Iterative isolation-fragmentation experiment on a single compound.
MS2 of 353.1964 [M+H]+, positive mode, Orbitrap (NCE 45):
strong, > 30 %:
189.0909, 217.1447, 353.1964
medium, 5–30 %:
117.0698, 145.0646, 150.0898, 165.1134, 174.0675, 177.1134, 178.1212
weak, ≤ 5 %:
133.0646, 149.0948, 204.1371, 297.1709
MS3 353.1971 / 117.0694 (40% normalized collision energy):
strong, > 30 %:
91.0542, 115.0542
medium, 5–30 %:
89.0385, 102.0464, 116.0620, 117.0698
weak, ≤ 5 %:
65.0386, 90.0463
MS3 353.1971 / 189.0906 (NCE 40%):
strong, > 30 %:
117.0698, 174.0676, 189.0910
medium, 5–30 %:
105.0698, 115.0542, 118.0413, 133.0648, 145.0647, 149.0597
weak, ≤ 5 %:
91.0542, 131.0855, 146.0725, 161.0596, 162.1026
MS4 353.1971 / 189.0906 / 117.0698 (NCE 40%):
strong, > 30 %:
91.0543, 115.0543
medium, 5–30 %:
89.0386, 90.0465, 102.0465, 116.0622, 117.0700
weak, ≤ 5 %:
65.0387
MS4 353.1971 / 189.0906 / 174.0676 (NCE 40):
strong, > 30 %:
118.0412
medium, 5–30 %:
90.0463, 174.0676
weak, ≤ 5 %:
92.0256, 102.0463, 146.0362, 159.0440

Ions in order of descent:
C20H25N4O2+, minus C11H16N4O2 gives C9H9+
C20H25N4O2+, minus C8H12N4 gives C12H13O2+, minus C3H4O2 gives C9H9+
C20H25N4O2+, minus C8H12N4 gives C12H13O2+, minus CH3 gives C11H10O2+
1. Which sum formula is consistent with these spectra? C20H24N4O2
2. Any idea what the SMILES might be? c1nc(N2CCCC2)cc(N2CCCC2c2ccc3c(c2)OCCO3)n1
